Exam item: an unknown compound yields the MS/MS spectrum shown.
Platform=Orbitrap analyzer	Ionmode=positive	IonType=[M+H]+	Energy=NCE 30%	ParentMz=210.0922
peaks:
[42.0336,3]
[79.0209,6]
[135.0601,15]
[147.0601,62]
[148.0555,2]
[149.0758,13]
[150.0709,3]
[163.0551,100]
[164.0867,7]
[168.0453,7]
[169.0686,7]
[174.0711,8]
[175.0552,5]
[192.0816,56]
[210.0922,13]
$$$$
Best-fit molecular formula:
C11H12FNO2
2D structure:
O=C(O)C1CNCC1c1cccc(F)c1
